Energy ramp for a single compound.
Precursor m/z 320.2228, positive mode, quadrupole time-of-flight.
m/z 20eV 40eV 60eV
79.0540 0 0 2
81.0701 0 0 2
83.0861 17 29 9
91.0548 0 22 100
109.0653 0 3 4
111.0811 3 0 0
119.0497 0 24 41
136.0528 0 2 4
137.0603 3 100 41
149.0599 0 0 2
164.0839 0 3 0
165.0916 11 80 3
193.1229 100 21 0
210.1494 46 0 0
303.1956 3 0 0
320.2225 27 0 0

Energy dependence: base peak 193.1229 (C12H17O2+) at low CE -> 91.0548 (C7H7+) at high CE.
adduct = [M+H]+
fragments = 210.1494 C12H20NO2+, 193.1229 C12H17O2+, 165.0916 C10H13O2+, 137.0603 C8H9O2+, 119.0497 C8H7O+, 91.0548 C7H7+, 83.0861 C6H11+
formula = C19H29NO3
name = N-[2-(3,4-diethoxyphenyl)ethyl]cyclohexanecarboxamide
smiles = C1CCCCC1C(=O)NCCc1ccc(OCC)c(OCC)c1
